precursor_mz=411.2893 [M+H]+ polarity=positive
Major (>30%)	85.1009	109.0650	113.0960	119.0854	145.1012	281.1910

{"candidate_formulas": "C27H38O3 (-0.2 ppm), C18H40FN4O3P (-0.4 ppm), C19H40ClFN4O2 (-0.9 ppm); 17 CHNOPSFCl formulas within 5 ppm", "formula": "C27H38O3", "fragments": "281.1910 C20H25O+, 145.1012 C11H13+, 119.0854 C9H11+, 113.0960 C7H13O+, 109.0650 C7H9O+, 85.1009 C6H13+", "rdbe": "9", "smiles": "C1CC(C#C)(OC(=O)CCCCCC)C2(C)CCC3C4CCC(=O)C=C4CCC3C12", "name": "norethisteroneenanthate", "instrument": "Orbitrap ID-X", "collision_energy": "NCE 30"}
